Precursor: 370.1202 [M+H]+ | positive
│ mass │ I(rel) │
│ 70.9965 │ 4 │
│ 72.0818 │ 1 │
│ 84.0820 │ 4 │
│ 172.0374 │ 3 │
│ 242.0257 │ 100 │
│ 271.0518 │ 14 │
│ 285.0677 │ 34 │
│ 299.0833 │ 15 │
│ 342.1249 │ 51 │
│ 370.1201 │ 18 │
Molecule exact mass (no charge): 369.1123
Which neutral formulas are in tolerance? C17H18F3N3OS (+1.8 ppm), C11H17F2N5O7 (+9.0 ppm), C24H16FNO2 (-9.7 ppm); 109 CHNOPSFCl formulas within 10 ppm
Formula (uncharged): C17H18F3N3OS
From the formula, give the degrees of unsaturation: 9
2D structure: CC1C(=O)NCCCN1Cc1csc(-c2ccc(C(F)(F)F)cc2)n1
MS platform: Bruker timsTOF Pro 2
CE: stepped 20/40/60 eV
CCS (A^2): 184.2
